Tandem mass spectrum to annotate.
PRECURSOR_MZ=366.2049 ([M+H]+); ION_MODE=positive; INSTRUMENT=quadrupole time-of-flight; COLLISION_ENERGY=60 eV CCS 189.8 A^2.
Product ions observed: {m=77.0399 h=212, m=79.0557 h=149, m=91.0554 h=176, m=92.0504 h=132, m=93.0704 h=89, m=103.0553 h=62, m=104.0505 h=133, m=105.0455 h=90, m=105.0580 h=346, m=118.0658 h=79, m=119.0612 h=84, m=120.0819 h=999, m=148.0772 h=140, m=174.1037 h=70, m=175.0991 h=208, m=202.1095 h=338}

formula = C19H23N7O
groups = amide, aniline nitrogen, benzene ring, pyrazole
smiles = c1cc(C(=O)N2Cc3c[nH]nc3C(c3nnc(CC)[nH]3)C2)cc(N(C)C)c1
